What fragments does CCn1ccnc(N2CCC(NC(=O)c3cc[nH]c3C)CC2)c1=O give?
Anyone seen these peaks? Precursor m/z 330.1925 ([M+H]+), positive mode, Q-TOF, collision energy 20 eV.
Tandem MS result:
223.156(100%),108.045(72%),
330.193(28%),206.129(24%),
249.135(4%),152.082(3%)
CCS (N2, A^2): 180.1
